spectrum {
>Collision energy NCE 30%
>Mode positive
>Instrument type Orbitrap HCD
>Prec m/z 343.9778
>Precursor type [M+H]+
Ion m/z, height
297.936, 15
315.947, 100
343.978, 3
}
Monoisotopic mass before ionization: 342.9705. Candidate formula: C12H10INO3. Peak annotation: 315.947 C10H7INO3+, 297.936 C10H5INO2+. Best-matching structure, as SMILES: CCOC(=O)c1c[nH]c2c(I)cccc2c1=O.
